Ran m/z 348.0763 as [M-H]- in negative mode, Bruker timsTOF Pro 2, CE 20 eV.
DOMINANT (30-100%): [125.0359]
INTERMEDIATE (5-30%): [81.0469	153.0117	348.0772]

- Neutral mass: 349.0829
- Best-fit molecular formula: C16H16ClN3O4
- Sum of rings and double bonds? 10
- Suggested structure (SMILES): Cn1ncc(C(=O)O)c1C(=O)N1CCOC(c2ccc(Cl)cc2)C1
